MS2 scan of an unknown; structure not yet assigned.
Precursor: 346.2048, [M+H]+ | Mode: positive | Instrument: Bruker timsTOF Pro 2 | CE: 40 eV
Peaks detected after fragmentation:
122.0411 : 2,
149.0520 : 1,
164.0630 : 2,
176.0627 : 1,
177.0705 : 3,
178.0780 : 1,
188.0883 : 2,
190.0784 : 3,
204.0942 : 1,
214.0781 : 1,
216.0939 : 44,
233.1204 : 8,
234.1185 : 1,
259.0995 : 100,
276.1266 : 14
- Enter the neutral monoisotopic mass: 345.1965
- Mass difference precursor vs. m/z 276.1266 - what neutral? C5H10
- Neutral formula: C18H24FN5O
- Which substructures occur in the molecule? urea, benzene ring, aryl fluoride
- SMILES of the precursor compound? CCC(C)(C)NC(=O)NC1CCc2nnc(-c3ccc(F)cc3)n2C1
